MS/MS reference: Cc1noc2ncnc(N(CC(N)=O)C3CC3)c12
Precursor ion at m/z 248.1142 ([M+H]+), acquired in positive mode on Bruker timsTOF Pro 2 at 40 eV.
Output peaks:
93.045 32 C5H5N2+
107.024 60
118.040 24 C6H4N3+
119.061 27
124.051 26
135.055 28
136.051 45 C6H6N3O+
145.052 44 C7H5N4+
148.051 67 C7H6N3O+
151.062 26 C6H7N4O+
161.046 28 C7H5N4O+
162.067 47
163.062 100 C7H7N4O+
175.062 85 C8H7N4O+
189.078 29 C9H9N4O+
203.093 31 C10H11N4O+
Ion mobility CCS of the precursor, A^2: 152.1
